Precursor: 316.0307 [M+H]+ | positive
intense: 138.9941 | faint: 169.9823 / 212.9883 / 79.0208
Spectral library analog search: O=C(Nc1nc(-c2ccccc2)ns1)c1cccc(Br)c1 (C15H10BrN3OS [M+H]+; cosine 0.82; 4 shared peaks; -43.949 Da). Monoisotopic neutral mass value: 315.0233. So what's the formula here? C15H10ClN3OS. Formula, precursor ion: C15H11ClN3OS+. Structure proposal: O=C(Nc1nc(-c2ccccc2)ns1)c1ccccc1Cl. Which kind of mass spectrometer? Orbitrap ID-X. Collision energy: NCE 45.
